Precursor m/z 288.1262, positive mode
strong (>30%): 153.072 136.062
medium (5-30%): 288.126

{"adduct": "[M+H]+", "formula": "C14H14FN5O", "diagnostic_ions": "136.062 = protonated adenine", "smiles": "COc1ccc(C(C)Nc2ncnc3nc[nH]c23)cc1F", "instrument": "Bruker timsTOF Pro 2", "collision_energy": "20 eV", "ccs": "163.6"}
